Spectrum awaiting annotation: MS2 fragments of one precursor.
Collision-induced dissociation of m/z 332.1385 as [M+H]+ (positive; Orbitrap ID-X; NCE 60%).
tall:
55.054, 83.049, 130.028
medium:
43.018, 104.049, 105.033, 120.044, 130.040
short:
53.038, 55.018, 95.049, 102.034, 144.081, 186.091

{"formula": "C20H17N3O2", "smiles": "Cc1oc(-c2ccccc2)nc1CCNC(=O)c1cccc(C#N)c1"}
